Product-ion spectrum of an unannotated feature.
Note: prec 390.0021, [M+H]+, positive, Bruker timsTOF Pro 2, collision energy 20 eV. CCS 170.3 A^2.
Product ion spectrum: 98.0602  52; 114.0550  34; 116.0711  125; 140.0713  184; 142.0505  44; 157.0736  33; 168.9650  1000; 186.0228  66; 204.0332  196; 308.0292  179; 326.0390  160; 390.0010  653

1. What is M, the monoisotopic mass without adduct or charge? 388.9933
2. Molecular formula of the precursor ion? C14H17BrNO5S+
3. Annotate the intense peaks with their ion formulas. 204.0332 C7H10NO4S+, 186.0228 C7H8NO3S+, 168.9650 C7H6Br+, 140.0713 C7H10NO2+, 116.0711 C5H10NO2+
4. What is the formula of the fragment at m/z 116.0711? C5H10NO2+
5. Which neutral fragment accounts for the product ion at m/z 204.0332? C7H7BrO
6. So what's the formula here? C14H16BrNO5S
7. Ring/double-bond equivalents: 7
8. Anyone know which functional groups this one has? carboxylic acid; amide; benzene ring; pyrrolidine; aryl bromide
9. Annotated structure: O=C(O)C1CCN(C(=O)CS(=O)(=O)Cc2cccc(Br)c2)C1
